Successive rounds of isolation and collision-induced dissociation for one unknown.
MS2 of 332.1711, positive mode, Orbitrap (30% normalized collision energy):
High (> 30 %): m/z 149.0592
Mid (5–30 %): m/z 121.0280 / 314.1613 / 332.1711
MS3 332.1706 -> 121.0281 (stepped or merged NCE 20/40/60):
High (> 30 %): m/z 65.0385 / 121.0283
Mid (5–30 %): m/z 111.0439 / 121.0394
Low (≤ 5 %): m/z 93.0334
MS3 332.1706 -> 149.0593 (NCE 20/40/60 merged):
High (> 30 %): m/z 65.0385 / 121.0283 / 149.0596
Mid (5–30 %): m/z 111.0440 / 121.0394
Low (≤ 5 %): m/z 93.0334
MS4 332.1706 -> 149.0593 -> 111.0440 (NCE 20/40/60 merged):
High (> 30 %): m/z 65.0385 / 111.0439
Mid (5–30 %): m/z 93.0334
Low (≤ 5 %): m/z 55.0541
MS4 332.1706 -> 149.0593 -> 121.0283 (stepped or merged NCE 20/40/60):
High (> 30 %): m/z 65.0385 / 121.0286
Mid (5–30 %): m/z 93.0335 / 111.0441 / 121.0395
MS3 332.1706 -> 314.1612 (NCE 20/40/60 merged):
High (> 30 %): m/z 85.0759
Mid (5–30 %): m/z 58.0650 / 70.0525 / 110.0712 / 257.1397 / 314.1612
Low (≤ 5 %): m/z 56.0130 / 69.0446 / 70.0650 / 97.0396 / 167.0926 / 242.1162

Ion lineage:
C16H22N5O3+ -(C9H17N5O)-> C7H5O2+
C16H22N5O3+ -(C7H13N5O)-> C9H9O2+ -(C3H2)-> C6H7O2+
C16H22N5O3+ -(C7H13N5O)-> C9H9O2+ -(C2H4)-> C7H5O2+
C16H22N5O3+ -(H2O)-> C16H20N5O2+
{"adduct": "[M+H]+", "formula": "C16H21N5O3", "smiles": "c1cc(OCC)ccc1C(=O)NCc1nc(OC)nc(N(C)C)n1"}
